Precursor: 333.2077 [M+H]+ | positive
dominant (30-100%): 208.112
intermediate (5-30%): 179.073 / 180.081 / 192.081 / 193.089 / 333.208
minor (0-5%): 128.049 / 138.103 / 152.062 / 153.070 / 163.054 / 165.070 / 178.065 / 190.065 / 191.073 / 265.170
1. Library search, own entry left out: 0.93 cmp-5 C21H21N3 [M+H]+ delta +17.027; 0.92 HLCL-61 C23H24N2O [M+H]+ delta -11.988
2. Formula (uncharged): C21H24N4
3. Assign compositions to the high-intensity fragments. 208.112 C15H14N+, 193.089 C14H11N+, 192.081 C14H10N+, 191.073 C14H9N+, 180.081 C13H10N+, 179.073 C13H9N+, 178.065 C13H8N+, 165.070 C13H9+
4. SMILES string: c1c(CNCCCn2ccnc2)ccc2c1c1ccccc1n2CC
5. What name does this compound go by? N-[(9-ethyl-9H-carbazol-3-yl)methyl]-3-(1H-imidazol-1-yl)propan-1-amine
6. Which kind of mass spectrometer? Orbitrap ID-X, MSn scans merged into one pseudo-MS2
7. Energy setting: NCE 20/30/40/60 merged
